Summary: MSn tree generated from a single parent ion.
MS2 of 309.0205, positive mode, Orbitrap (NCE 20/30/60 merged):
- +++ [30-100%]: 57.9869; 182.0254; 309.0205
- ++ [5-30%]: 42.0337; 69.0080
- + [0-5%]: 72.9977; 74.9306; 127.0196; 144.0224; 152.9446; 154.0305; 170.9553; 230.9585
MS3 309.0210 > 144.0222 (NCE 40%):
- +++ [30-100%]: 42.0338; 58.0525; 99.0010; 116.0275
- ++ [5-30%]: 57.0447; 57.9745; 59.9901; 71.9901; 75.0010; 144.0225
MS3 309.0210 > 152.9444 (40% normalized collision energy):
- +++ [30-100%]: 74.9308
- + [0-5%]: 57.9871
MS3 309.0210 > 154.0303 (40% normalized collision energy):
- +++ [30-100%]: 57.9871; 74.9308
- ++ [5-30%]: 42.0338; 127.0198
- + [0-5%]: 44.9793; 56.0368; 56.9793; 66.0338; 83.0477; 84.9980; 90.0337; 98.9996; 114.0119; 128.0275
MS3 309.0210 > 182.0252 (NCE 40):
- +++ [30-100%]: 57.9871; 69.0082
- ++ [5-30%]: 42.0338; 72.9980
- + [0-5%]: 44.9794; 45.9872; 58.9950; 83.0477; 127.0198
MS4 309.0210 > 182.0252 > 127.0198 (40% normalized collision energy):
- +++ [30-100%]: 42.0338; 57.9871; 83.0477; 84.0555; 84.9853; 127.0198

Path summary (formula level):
C12H10ClN4O2S+ -(C7H4ClO2)-> C5H6N4S+
C12H10ClN4O2S+ -(C6H4ClO)-> C6H6N4OS+ -(C2HNO)-> C4H5N3S+
1. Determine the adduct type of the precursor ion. [M+H]+
2. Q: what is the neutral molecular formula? C12H9ClN4O2S
3. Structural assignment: Cc1nnc2sc(COc3ccccc3Cl)nn2c1=O
4. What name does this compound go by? 7-[(2-chlorophenoxy)methyl]-3-methyl-4H-[1,3,4]thiadiazolo[2,3-c][1,2,4]triazin-4-one
